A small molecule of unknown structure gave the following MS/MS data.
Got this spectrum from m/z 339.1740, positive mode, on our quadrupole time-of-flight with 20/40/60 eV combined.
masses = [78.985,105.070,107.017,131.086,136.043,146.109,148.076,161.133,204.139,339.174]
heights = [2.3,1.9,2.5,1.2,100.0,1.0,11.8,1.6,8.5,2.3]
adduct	[M+H]+
formula	C17H26N2O3S
smiles	CC(C)(C)c1ccc(CCNC(=O)N2CCS(=O)(=O)CC2)cc1
name	N-[2-(4-tert-butylphenyl)ethyl]-1,1-dioxo-1lambda6-thiomorpholine-4-carboxamide
